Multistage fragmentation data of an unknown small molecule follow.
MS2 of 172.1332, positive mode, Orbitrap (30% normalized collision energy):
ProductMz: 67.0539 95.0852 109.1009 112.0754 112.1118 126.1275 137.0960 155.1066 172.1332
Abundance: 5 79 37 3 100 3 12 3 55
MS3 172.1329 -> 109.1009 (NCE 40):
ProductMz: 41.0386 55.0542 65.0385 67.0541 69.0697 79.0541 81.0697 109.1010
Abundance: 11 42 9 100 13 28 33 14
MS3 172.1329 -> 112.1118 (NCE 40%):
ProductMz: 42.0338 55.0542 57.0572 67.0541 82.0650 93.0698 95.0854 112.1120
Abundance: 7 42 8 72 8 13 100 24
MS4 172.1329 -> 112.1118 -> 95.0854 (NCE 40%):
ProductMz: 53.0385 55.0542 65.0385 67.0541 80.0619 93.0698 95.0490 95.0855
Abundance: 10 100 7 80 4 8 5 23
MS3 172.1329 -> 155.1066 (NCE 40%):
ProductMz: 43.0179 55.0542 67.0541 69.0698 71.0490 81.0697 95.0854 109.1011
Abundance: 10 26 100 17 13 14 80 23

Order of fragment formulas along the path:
C9H18NO2+ -(CH5NO2)-> C8H13+
C9H18NO2+ -(C2H4O2)-> C7H14N+ -(H3N)-> C7H11+
C9H18NO2+ -(H3N)-> C9H15O2+
What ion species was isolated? [M+H]+. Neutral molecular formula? C9H17NO2. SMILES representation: CC1(C)CCC(C)(CC(=O)O)N1.
